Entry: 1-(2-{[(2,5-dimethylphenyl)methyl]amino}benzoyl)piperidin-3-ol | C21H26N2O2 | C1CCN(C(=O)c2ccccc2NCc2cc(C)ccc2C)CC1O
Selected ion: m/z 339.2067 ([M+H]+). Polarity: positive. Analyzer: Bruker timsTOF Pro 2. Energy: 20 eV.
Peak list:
Product m/z | RelativeIntensity (%) | Annotation
---: | ---: | ---:
119.086 | 100 | C9H11+
238.123 | 86 | C16H16NO+
339.207 | 21 | C21H27N2O2+
84.081 | 6 | C5H10N+
128.071 | 3 | C6H10NO2+
221.128 | 2 | C12H17N2O2+
CCS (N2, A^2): 180.4
